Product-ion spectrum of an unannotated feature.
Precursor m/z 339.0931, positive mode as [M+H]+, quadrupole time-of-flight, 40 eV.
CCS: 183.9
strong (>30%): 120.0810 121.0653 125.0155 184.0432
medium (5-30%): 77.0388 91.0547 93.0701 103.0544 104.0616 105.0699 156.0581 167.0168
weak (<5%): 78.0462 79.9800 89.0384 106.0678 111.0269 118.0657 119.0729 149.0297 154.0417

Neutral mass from [M+H]+: 339.0931 - 1.0073 = 338.0858 Da.
Mass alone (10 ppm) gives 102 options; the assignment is C16H19ClN2O2S, error +0.7 ppm, RDBE 8.
Here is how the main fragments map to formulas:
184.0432 C8H10NO2S+, loss of C8H10ClN
125.0155 C7H6Cl+, loss of C9H14N2O2S; chlorobenzyl
120.0810 C8H10N+, loss of C8H10ClNO2S
104.0616 C8H8+, loss of C8H12ClN2O2S
103.0544 C8H7+, loss of C8H13ClN2O2S
Bond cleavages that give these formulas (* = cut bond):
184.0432 *C(C)c1ccc(S(N)(=O)=O)cc1
125.0155 *Cc1cccc(Cl)c1
120.0810 *c1cccc(CN(*)C)c1
104.0616 *c1ccc(C(*)C)cc1
Formula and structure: C16H19ClN2O2S; CC(c1ccc(S(N)(=O)=O)cc1)N(C)Cc1cccc(Cl)c1
